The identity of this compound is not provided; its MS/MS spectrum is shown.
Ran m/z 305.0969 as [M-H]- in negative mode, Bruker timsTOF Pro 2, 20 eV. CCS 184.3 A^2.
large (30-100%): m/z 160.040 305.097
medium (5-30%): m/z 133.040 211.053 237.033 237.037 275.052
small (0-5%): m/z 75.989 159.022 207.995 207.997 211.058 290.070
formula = C15H18N2O3S
smiles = O=S(C)(C)=NC(=O)c1ccc(NC(=O)CCCC#C)cc1
